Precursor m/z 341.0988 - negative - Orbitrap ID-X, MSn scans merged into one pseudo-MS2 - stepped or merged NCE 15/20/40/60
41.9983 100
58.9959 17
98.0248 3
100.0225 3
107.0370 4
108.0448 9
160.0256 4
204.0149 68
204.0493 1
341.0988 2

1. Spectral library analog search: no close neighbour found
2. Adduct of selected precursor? [M-H]-
3. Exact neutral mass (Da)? 342.1072
4. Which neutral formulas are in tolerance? C10H23ClN6OS2 (-0.7 ppm), C10H15ClN10O2 (-2.1 ppm), C15H22N2O3S2 (-3.2 ppm), C13H21F2O6P (+5.0 ppm); 43 CHNOPSFCl formulas within 5 ppm
5. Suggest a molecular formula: C15H22N2O3S2
6. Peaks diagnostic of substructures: 41.9983 = cyanate
7. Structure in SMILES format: CCOc1ccccc1NC(=O)NCC1(O)CSCCSC1
